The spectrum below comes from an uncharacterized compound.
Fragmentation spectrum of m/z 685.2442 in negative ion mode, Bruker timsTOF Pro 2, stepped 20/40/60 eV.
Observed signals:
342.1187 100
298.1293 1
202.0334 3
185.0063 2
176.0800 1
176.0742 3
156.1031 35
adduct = [2M-H]-
formula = C16H22FNO4S
groups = carboxylic acid, sulfonamide, benzene ring, aryl fluoride
smiles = OC(=O)CC1CCCCC1NS(=O)(=O)Cc1ccc(F)cc1C
name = rac-2-[(1R,2R)-2-[(4-fluoro-2-methylphenyl)methanesulfonamido]cyclohexyl]acetic acid
